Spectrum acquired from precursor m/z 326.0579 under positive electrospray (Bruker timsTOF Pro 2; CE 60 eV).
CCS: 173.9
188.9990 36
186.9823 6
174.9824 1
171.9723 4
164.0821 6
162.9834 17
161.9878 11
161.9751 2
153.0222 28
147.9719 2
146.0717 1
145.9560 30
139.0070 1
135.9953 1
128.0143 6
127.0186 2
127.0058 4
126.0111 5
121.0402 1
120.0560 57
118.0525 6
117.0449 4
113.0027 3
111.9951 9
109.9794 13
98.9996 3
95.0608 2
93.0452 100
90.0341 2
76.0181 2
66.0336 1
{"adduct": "[M+H]+", "candidate_formulas": "C10H16ClN3O5S (+2.2 ppm), C13H13Cl2N5O (+2.8 ppm), C14H8ClN7O (+8.4 ppm), C14H7F4N3O2 (+9.8 ppm); 85 CHNOPSFCl formulas within 10 ppm", "formula": "C13H13Cl2N5O", "precursor_ion": "C13H14Cl2N5O+", "fragments": "188.9990 C7H7Cl2N2+, 153.0222 C7H6ClN2+, 145.9560 C5H2Cl2N+, 120.0560 C6H6N3+, 93.0452 C5H5N2+", "smiles": "Cc1nccc(C(=O)NCCNc2ncc(Cl)cc2Cl)n1", "name": "N-{2-[(3,5-dichloropyridin-2-yl)amino]ethyl}-2-methylpyrimidine-4-carboxamide"}
